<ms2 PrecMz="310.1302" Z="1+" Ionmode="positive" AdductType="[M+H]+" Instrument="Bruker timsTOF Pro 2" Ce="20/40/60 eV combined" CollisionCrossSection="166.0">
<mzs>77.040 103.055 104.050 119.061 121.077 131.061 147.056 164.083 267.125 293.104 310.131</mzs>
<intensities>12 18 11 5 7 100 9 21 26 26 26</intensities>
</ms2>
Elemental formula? C16H15N5O2. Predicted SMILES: c1cc(NC(N)=O)cc(NC(=O)Cn2ncc3ccccc32)c1.
